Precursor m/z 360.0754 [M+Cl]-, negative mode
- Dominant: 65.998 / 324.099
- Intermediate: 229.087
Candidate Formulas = C17H15N3O4 (-0.8 ppm), C7H19ClF3N7S (-1.0 ppm), C12H16ClN7O2 (+1.8 ppm), C11H20ClF4NO3 (-2.4 ppm); 29 CHNOPSFCl formulas within 5 ppm
Formula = C17H15N3O4
Fragments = 324.099 C17H14N3O4-; 65.998 C3NO-
Smiles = CCOC(=O)c1ccc(-c2ccc(C=NNC(=O)CC#N)o2)cc1
Instrument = Orbitrap ID-X
Collision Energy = NCE 20%
